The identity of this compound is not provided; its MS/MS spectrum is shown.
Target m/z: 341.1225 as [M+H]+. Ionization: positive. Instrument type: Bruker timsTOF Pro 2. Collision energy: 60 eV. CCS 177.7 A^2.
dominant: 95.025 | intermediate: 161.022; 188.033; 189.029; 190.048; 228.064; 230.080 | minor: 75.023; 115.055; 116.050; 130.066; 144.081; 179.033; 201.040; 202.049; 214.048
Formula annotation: C15H15F3N4O2
SMILES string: O=C(NC1CCN(c2cccc(OC(F)(F)F)c2)C1)c1cn[nH]c1
Known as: N-{1-[3-(trifluoromethoxy)phenyl]pyrrolidin-3-yl}-1H-pyrazole-4-carboxamide
